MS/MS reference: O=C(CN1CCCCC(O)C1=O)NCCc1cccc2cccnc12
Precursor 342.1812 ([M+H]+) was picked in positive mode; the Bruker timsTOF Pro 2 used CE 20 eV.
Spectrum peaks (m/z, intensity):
342.1822 / 1.00
170.0818 / 0.58
173.1077 / 0.25
142.0868 / 0.15
156.0813 / 0.13
324.1714 / 0.07
220.1090 / 0.05
114.0915 / 0.04
124.0397 / 0.02
Collision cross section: 183.6
